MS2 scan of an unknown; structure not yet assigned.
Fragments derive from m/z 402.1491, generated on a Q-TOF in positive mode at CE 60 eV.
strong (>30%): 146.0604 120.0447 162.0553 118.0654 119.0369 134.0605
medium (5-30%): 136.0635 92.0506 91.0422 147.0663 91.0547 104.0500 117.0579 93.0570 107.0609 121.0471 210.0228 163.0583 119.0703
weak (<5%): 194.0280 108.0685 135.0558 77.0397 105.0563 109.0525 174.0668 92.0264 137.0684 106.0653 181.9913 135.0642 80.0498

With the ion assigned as [M+H]+, the free molecule has mass 402.1491 - 1.0073 = 401.1418.
formula_candidates=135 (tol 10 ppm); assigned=C20H23N3O4S; error=+2.2 ppm; rdbe=11
The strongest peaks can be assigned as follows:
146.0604 C9H8NO+, loss of C11H16N2O3S
136.0635 C7H8N2O+, loss of C13H16NO3S
134.0605 C8H8NO+, loss of C12H16N2O3S
120.0447 C7H6NO+, loss of C13H18N2O3S
119.0369 C7H5NO+, loss of C13H19N2O3S
118.0654 C8H8N+, loss of C12H16N2O4S
92.0506 C6H6N+, loss of C14H18N2O4S
The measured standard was N-tert-butyl-4-(2-oxo-1,2,3,4-tetrahydroquinoline-6-sulfonamido)benzamide (C20H23N3O4S), SMILES CC(C)(C)NC(=O)c1ccc(NS(=O)(=O)c2ccc3c(c2)CCC(=O)N3)cc1.
